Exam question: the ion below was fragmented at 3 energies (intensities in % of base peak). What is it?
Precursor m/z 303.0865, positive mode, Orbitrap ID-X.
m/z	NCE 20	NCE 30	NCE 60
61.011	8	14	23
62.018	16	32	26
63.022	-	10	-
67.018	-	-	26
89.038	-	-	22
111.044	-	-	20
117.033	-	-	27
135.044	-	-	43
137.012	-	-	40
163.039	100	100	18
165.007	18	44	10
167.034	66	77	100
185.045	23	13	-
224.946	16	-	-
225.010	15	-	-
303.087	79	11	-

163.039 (C9H7O3+) dominates at low energy and 167.034 (C8H7O4+) at high energy.
Q: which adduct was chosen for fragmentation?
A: [M+H]+
Q: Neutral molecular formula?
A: C16H14O6
Q: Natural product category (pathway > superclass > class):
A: Shikimates and Phenylpropanoids > Flavonoids
Q: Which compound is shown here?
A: Blumeatin
Q: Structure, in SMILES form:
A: COc1cc(O)c2c(c1)OC(c1cc(O)cc(O)c1)CC2=O
